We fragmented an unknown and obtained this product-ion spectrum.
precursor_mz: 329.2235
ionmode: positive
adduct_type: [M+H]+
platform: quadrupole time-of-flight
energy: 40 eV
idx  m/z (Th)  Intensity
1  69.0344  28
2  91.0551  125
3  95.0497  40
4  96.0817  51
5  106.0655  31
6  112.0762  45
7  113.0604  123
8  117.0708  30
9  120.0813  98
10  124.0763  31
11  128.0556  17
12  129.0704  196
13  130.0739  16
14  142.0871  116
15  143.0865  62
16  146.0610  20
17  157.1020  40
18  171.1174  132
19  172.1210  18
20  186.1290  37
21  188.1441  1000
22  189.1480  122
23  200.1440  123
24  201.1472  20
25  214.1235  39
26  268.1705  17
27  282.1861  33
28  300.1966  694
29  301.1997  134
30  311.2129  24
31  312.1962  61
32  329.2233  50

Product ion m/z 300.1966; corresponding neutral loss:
CH3N
What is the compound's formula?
C20H28N2O2
Count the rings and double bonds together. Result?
8
Detected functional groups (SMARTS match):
amide, primary amine, benzene ring, pyrrolidine
Annotation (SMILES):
NCC(C(=O)N1CC(c2ccccc2)C2CCCC21)C1CCOC1
